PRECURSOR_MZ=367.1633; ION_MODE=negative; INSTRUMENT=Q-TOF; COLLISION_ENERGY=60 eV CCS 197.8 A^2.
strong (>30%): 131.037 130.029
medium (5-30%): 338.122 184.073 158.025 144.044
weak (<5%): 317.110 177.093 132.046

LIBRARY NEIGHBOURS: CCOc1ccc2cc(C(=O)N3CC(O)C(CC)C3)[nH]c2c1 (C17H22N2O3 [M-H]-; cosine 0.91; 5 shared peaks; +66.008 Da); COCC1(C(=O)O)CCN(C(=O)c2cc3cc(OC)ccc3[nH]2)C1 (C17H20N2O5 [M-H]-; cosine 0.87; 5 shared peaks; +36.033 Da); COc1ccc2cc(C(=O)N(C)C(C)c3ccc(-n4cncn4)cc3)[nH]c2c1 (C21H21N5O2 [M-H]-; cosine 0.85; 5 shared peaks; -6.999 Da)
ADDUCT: [M-H]-
NEUTRAL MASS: 368.1712
CANDIDATE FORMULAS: C19H23F3N2O2 (-1.6 ppm), C15H25N6O3P (-5.4 ppm), C21H24N2O4 (-8.2 ppm); 67 CHNOPSFCl formulas within 10 ppm
FORMULA: C19H23F3N2O2
FRAGMENTS: 338.122 C17H17F3N2O2-; 317.110 C17H15F2N2O2-; 158.025 C9H4NO2-; 144.044 C9H6NO-; 131.037 C8H5NO-; 130.029 C8H4NO-
SMILES: C1(C)(C)CN(C(=O)c2cc3ccc(OCC)cc3[nH]2)CCC1C(F)(F)F
